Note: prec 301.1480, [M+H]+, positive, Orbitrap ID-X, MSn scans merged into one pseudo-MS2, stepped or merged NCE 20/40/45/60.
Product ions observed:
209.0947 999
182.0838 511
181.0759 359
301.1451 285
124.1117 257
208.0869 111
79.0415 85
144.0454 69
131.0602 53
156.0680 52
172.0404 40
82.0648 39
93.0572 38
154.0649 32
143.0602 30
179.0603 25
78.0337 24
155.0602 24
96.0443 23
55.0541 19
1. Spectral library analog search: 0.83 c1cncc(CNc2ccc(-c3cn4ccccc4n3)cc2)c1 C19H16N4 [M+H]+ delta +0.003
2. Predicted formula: C16H20N4S
3. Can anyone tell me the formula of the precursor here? C16H21N4S+
4. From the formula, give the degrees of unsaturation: 9
5. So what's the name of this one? N-(1-cyclopropyl-5-methylpyrrolidin-3-yl)-3-phenyl-1,2,4-thiadiazol-5-amine
6. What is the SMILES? C1CC1N1CC(Nc2nc(-c3ccccc3)ns2)CC1C
